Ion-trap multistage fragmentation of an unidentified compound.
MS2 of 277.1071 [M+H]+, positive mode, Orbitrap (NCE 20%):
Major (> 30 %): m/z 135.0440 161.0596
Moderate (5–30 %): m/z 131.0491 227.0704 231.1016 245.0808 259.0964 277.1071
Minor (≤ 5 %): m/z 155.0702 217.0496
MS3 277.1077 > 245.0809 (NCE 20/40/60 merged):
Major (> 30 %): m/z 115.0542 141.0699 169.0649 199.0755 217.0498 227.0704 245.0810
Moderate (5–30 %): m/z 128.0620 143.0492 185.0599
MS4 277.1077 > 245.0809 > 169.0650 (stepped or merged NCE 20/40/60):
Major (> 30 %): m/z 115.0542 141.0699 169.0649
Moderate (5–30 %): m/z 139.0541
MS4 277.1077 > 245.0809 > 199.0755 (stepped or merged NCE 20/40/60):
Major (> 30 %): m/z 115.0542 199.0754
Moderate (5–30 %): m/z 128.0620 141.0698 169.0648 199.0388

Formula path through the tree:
C15H17O5+ -(CH4O)-> C14H13O4+ -(C2H4O3)-> C12H9O+
C15H17O5+ -(CH4O)-> C14H13O4+ -(CH2O2)-> C13H11O2+
1. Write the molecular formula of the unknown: C15H16O5
2. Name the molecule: Dihydromethysticin
3. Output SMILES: COC1=CC(=O)OC(CCc2ccc3c(c2)OCO3)C1
